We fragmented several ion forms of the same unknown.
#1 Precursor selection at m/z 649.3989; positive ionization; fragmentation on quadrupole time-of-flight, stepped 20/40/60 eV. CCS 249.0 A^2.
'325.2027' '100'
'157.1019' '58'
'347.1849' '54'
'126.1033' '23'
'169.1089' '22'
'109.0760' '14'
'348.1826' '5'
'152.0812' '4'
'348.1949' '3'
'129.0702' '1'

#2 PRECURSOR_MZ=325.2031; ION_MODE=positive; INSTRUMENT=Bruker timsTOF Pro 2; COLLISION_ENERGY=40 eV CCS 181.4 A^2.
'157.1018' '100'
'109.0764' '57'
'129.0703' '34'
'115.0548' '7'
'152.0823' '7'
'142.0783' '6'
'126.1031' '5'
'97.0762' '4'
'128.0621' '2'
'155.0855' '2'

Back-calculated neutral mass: 324.1958 from 649.3989 as [2M+H]+; 324.1958 from 325.2031 as [M+H]+.
Q: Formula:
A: C19H24N4O
Q: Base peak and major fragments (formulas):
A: from the [2M+H]+ precursor, 325.2027 C19H25N4O+, 169.1089 C7H13N4O+, 157.1019 C12H13+, 126.1033 C6H12N3+, 109.0760 C6H9N2+
Q: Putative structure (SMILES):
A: Cn1nccc1CCNC(=O)NC1CC2CCCc3cccc1c32
